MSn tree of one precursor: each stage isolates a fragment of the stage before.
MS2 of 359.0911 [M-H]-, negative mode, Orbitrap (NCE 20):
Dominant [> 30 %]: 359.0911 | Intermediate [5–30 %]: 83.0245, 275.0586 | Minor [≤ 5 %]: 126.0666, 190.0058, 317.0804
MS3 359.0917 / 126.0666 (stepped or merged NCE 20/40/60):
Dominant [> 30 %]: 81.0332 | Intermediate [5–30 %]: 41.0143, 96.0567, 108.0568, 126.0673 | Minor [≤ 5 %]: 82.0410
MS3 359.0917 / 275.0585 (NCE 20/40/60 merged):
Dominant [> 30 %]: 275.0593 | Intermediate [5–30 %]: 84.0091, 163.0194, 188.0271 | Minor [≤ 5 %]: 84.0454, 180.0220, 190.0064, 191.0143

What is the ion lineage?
C17H16ClN4O3-, minus C12H8ClNO2 gives C5H8N3O-
C17H16ClN4O3-, minus C3H4N2O gives C14H12ClN2O2-
{"formula": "C17H17ClN4O3", "smiles": "Cc1nc(C2CN(C(=O)Cc3c[nH]c4ccc(Cl)cc34)CCO2)no1"}
